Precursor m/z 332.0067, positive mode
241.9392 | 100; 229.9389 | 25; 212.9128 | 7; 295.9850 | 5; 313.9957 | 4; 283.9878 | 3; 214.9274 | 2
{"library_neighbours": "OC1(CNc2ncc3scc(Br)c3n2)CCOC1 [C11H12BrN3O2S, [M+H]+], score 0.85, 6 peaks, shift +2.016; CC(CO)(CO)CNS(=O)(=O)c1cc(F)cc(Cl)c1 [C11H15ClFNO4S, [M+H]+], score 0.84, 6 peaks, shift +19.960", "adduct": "[M+H]+", "formula": "C11H14BrN3O2S", "fragments": "313.9957 C11H13BrN3OS+, 295.9850 C11H11BrN3S+, 241.9392 C7H5BrN3S+, 229.9389 C6H5BrN3S+, 212.9128 C6H2BrN2S+", "neutral_losses": "H2O (water) to 313.9957; H4O2 (two waters) to 295.9850", "name": "2-[({7-bromothieno[3,2-d]pyrimidin-2-yl}amino)methyl]-2-methylpropane-1,3-diol", "smiles": "CC(CO)(CO)CNc1ncc2scc(Br)c2n1", "instrument": "Bruker timsTOF Pro 2", "collision_energy": "40 eV", "ccs": "159.8"}
